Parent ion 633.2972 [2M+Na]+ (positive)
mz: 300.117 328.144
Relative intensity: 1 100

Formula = C16H20FN3O2
Fragments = 328.144 C16H20FN3NaO2+
Instrument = Bruker timsTOF Pro 2
Collision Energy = stepped 20/40/60 eV
Ccs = 239.7
